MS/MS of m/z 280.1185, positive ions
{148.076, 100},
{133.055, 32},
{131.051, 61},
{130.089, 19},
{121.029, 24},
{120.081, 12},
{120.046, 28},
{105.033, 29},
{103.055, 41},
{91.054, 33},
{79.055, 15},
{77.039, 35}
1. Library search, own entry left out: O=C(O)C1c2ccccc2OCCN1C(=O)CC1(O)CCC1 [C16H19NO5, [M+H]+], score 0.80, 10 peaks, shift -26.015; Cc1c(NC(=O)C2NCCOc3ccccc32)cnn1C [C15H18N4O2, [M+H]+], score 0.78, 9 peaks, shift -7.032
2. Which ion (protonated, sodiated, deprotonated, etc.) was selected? [M+H]+
3. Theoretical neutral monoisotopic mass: 279.1107
4. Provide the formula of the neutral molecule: C14H17NO5
5. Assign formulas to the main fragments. 148.076 C9H10NO+, 131.051 C9H7O+, 103.055 C8H7+, 91.054 C7H7+, 77.039 C6H5+
6. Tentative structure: C1CN(C(=O)COCC)C(C(=O)O)c2ccccc2O1
7. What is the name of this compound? 4-(2-ethoxyacetyl)-2,3,4,5-tetrahydro-1,4-benzoxazepine-5-carboxylic acid
8. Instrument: Bruker timsTOF Pro 2
9. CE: 60 eV
10. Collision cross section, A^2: 160.7
